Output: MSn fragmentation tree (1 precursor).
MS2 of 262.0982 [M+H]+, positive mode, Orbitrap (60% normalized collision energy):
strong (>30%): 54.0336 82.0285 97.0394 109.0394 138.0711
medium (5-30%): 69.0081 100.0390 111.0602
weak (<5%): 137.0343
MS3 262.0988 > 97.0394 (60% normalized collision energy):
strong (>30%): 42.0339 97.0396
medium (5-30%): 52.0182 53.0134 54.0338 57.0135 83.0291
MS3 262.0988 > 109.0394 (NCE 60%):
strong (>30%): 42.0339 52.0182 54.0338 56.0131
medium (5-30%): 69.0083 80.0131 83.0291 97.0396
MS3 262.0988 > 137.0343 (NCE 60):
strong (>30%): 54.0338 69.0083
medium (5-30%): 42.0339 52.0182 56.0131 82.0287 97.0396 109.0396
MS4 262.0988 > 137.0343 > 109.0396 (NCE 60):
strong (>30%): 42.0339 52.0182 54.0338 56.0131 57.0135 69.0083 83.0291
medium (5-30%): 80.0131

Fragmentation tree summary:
C13H13FN3O2+ -(C9H8FNO)-> C4H5N2O+
C13H13FN3O2+ -(C8H8FNO)-> C5H5N2O+
C13H13FN3O2+ -(C7H8FN)-> C6H5N2O2+ -(CO)-> C5H5N2O+
Which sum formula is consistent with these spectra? C13H12FN3O2. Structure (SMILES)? Cc1cc(NC(=O)Cn2cccnc2=O)ccc1F.
